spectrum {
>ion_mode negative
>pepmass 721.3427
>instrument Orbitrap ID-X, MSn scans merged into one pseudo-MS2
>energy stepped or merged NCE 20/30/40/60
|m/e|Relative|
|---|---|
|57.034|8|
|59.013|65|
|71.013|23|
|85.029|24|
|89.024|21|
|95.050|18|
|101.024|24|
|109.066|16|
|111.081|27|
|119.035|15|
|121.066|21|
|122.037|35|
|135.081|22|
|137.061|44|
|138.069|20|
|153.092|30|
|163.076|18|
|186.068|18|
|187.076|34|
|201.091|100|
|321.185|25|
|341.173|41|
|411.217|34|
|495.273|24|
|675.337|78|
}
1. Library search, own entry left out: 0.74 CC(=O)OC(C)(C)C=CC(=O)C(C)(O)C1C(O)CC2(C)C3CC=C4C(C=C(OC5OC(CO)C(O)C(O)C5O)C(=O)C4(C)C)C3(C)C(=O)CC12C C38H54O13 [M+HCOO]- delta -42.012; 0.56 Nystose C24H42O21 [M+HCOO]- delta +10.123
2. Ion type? [M+HCOO]-
3. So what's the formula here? C36H52O12
4. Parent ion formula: C37H53O14-
5. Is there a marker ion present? 59.013 = acetate or sugar cross-ring ion
6. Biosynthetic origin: Terpenoids / Triterpenoids
7. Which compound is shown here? Cucurbitacine I glucoside
8. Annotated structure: CC(C)(O)C=CC(=O)C(C)(O)C1C(O)CC2(C)C3CC=C4C(C=C(OC5OC(CO)C(O)C(O)C5O)C(=O)C4(C)C)C3(C)C(=O)CC12C
